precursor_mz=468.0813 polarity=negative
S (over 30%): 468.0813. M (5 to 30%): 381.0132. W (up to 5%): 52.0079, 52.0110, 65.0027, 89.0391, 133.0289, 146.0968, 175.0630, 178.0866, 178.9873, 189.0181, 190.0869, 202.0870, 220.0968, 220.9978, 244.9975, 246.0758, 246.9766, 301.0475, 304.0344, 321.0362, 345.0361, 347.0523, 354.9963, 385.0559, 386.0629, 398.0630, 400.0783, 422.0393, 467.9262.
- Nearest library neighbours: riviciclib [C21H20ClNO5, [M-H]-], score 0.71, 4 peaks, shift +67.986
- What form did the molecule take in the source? [M-H]-
- Theoretical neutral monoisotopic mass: 469.0904
- Possible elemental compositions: C16H22F2N3O7PS (+0.3 ppm), C13H20F5N5O4S2 (+1.9 ppm), C20H16ClN7O5 (-3.3 ppm), C22H19ClF3NO5 (-3.9 ppm); 185 CHNOPSFCl formulas within 5 ppm
- Formula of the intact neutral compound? C22H19ClF3NO5
- What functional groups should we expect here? phenol; alcohol; tertiary amine; benzene ring; pyrrolidine; trifluoromethyl; aryl chloride
- Identify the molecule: Voruciclib
- Structure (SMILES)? CN1CCC(c2c(O)cc(O)c3c(=O)cc(-c4ccc(C(F)(F)F)cc4Cl)oc23)C1CO
- Instrument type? Orbitrap ID-X
- CE: merged NCE 20/60
